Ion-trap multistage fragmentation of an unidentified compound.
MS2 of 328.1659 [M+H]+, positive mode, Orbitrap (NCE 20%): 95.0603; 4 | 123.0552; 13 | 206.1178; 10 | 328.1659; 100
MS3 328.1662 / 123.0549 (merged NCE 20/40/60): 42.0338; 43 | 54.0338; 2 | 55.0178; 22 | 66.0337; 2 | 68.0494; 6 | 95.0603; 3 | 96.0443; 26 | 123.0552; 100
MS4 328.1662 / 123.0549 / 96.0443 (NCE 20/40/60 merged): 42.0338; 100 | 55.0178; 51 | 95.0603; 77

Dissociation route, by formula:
C18H22N3O3+, minus C12H15NO2 gives C6H7N2O+, minus CHN gives C5H6NO+
FORMULA	C18H21N3O3
SMILES	COc1cc2c(cc1OC)CCN(C(=O)c1ccnnc1C)CC2
